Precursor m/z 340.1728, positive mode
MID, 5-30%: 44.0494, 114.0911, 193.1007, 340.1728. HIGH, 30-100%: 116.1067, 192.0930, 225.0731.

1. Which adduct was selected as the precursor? [M+H]+
2. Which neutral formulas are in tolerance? C21H25NOS (-0.5 ppm), C12H25N3O8 (+4.0 ppm), C11H26N5O5P (-4.8 ppm); 16 CHNOPSFCl formulas within 5 ppm
3. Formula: C21H25NOS
4. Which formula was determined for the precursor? C21H26NOS+
5. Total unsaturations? 10
6. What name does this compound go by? 2-methyl-6,11-dihydrodibenzo[b,e]thiepin-11-yl 1-methyl-4-piperidinyl ether
7. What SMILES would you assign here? Cc1ccc2c(c1)C(OC1CCN(C)CC1)c1ccccc1CS2
8. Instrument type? Orbitrap ID-X
9. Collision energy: NCE 45
